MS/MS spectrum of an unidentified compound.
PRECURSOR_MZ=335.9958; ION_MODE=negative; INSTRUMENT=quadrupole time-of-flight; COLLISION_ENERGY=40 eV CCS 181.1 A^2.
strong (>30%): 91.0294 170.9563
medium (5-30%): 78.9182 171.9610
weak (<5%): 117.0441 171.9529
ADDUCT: [M-H]-
NEUTRAL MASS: 337.0038
PRECURSOR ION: C11H10BrF3N3O-
FRAGMENTS: 170.9563 C5H4BrN2-, 91.0294 C5H3N2-, 78.9182 Br-
DIAGNOSTIC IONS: 78.9182 = bromide
FORMULA: C11H11BrF3N3O
RDBE: 6
GROUPS: urea; pyridine; trifluoromethyl; aryl bromide
SMILES: C(F)(F)(F)C1(NC(=O)Nc2ccncc2Br)CCC1
